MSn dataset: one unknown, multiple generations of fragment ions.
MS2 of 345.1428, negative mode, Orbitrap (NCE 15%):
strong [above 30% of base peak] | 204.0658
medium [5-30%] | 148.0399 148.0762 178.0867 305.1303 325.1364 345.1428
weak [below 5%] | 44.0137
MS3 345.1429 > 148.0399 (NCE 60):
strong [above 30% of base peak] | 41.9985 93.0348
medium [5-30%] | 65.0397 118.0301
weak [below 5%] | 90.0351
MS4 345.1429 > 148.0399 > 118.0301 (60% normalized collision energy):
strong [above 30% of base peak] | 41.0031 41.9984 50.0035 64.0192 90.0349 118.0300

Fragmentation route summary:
C16H20F3N2O3- -(C8H14F3NO)-> C8H6NO2- -(CH2O)-> C7H4NO-
1. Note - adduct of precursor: [M-H]-
2. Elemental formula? C16H21F3N2O3
3. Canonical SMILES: CC(C)C(NC(=O)NC1c2ccccc2OCC1CO)C(F)(F)F
